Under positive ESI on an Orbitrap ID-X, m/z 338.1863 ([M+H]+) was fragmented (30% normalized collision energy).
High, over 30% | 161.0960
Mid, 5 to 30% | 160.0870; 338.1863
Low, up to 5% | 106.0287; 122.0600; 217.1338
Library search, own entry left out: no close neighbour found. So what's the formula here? C20H23N3O2. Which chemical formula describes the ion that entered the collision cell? C20H24N3O2+. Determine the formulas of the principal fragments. 161.0960 C11H13O+, 160.0870 C9H10N3+, 122.0600 C7H8NO+. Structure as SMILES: CC1=NN(C(=O)c2ccc(C(C)(C)C)cc2)C(O)(c2cccnc2)C1. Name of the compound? 1-(4-tert-butylbenzoyl)-3-methyl-5-(3-pyridinyl)-4,5-dihydro-1H-pyrazol-5-ol.
